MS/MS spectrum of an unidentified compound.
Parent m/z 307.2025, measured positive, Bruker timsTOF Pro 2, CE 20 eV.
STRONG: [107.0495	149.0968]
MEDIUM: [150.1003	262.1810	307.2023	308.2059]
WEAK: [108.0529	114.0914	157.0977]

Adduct [M+H]+ -> M = 307.2025 - 1.0073 = 306.1952 Da
Note: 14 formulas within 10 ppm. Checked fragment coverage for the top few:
C10H26N8OS +0.6 ppm, 4%
C14H27FN2O4 -0.9 ppm, 11%
C17H26N2O3 +2.9 ppm, 97%
C14H30N2O3S -8.1 ppm, 11%
C17H26N2O3 is favoured by the fragmentation data (+2.9 ppm; RDBE 6).
Product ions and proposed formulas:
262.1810 C16H24NO2+, loss of formamide (or NH3 + CO) (CH3NO)
149.0968 C10H13O+, loss of C7H14N2O2
107.0495 C7H7O+, loss of C10H20N2O2
Identified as COCC1(C(N)=O)CCCN1Cc1ccccc1OC(C)C (molecular formula C17H26N2O3).
